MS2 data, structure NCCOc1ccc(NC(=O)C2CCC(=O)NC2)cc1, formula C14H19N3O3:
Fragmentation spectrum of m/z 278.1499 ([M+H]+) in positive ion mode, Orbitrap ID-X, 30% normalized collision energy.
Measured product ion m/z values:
'44.0495': 59
'55.0179': 4
'55.0542': 2
'70.0650': 5
'98.0600': 43
'110.0600': 6
'126.0549': 13
'136.0757': 5
'140.0706': 100
'152.0706': 7
'153.1022': 35
'169.0972': 6
'206.0812': 11
'218.0814': 3
'235.1078': 13
'249.1234': 19
'261.1232': 5
'278.1502': 10
